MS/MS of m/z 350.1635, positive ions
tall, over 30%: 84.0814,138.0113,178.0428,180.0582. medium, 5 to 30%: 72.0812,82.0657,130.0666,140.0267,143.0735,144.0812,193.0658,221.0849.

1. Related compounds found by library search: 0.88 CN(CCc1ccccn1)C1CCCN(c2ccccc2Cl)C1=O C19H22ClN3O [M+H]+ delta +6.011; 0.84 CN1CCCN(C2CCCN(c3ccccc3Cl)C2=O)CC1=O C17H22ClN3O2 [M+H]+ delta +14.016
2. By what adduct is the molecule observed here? [M+H]+
3. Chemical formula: C18H24ClN3O2
4. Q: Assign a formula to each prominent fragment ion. 180.0582 C10H11ClN+, 178.0428 C10H9ClN+, 138.0113 C7H5ClN+, 84.0814 C5H10N+, 72.0812 C4H10N+
5. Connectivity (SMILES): N1(c2ccccc2Cl)CCCC(N2CCCN(CC)C(=O)C2)C1=O
6. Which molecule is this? 4-[1-(2-chlorophenyl)-2-oxopiperidin-3-yl]-1-ethyl-1,4-diazepan-2-one
7. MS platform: Bruker timsTOF Pro 2
8. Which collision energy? 60 eV
9. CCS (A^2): 177.8
